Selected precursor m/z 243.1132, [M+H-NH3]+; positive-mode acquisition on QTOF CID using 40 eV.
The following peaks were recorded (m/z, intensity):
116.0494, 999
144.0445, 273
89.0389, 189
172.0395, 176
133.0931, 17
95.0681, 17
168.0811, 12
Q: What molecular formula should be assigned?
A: C14H17N3O2
Q: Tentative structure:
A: o1cc(C(=O)NCC(C)(C)N)nc1-c1ccccc1
Q: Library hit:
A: N-(2-amino-2-methylpropyl)-2-phenyl-1,3-oxazole-4-carboxamide
